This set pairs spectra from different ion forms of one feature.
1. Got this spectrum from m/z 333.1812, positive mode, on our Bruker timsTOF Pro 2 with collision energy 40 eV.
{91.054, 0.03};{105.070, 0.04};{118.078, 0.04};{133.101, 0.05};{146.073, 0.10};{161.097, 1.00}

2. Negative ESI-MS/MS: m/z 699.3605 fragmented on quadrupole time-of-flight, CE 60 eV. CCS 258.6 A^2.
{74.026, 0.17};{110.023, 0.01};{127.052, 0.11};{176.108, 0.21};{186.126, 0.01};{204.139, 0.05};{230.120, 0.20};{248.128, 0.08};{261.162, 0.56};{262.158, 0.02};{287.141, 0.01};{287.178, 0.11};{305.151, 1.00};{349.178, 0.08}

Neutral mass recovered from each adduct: 350.1845 from 333.1812 as [M+H-H2O]+; 350.1839 from 699.3605 as [2M-H]-.
Formula	C18H26N2O5
Fragments	from the [M+H-H2O]+ precursor, 161.097 C11H13O+; 146.073 C10H10O+; 133.101 C10H13+; 118.078 C9H10+
Smiles	CC(NC(=O)c1ccc(C(C)(C)C)cc1)C(=O)NC(C(=O)O)C(C)O
Name	2-[(2S)-2-[(4-tert-butylphenyl)formamido]propanamido]-3-hydroxybutanoic acid
